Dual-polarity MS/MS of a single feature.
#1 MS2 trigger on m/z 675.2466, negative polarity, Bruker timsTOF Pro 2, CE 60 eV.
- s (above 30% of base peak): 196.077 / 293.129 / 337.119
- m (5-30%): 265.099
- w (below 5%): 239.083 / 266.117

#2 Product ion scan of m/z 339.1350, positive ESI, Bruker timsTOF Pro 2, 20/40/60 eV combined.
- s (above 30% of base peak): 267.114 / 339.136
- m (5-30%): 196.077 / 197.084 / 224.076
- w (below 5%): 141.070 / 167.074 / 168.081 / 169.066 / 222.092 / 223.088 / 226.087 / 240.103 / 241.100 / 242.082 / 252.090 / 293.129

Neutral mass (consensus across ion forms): 338.1269 from 675.2466 as [2M-H]-; 338.1277 from 339.1350 as [M+H]+
Q: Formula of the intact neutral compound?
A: C19H18N2O4
Q: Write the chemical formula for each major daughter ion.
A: from the [2M-H]- precursor, 337.119 C19H17N2O4-; 293.129 C18H17N2O2-; 265.099 C16H13N2O2-; 239.083 C14H11N2O2-; 196.077 C13H10NO-
Q: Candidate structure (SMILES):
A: O=C(NC1CC(C(=O)O)C1)c1cncc(-c2ccc3c(c2)CCO3)c1
